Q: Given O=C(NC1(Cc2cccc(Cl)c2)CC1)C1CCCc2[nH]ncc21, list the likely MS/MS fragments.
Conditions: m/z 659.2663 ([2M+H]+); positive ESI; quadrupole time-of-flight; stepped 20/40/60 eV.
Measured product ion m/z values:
121.0769 12
182.0736 4 C10H13ClN+
330.1370 100 C18H21ClN3O+
CCS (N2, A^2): 246.1
